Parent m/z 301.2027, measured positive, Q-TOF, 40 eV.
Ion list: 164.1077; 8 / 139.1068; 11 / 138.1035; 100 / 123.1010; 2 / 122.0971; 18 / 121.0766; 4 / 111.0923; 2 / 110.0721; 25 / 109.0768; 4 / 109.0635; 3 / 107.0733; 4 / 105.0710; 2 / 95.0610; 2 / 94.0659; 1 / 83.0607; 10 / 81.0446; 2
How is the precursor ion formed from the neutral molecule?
[M+H]+
What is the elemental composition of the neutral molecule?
C17H24N4O
SMILES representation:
CCn1cc(NC(C)CC(=O)Nc2cccc(C)c2C)cn1
